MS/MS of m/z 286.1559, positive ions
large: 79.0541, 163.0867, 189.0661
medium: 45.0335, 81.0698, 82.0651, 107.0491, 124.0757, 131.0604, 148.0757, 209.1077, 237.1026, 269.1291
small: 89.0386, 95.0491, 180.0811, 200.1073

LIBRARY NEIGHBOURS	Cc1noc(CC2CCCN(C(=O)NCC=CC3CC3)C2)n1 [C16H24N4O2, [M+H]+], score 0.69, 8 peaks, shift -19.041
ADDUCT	[M+H]+
FORMULA	C16H19N3O2
FRAGMENTS	189.0661 C10H9N2O2+, 163.0867 C9H11N2O+, 131.0604 C8H7N2+, 82.0651 C5H8N+, 79.0541 C6H7+
SMILES	COCc1ccc(-c2noc(C3CC(N)C4CC34)n2)cc1
INSTRUMENT	Orbitrap ID-X
COLLISION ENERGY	30% (normalized)
